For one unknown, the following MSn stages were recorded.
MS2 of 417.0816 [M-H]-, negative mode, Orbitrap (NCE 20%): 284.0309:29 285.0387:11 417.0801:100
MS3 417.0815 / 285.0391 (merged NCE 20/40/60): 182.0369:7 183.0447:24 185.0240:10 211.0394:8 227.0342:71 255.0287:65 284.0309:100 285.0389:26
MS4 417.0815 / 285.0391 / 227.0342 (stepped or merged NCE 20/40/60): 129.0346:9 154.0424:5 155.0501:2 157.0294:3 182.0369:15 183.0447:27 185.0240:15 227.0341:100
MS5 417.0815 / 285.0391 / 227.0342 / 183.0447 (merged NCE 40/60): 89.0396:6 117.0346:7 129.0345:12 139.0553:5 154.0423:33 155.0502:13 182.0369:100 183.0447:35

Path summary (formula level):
C20H17O10-, minus C5H8O4 gives C15H9O6-, minus C2H2O2 gives C13H7O4-, minus CO2 gives C12H7O2-
formula: C20H18O10
smiles: O=c1c(OC2OCC(O)C(O)C2O)c(-c2ccc(O)cc2)oc2cc(O)cc(O)c12
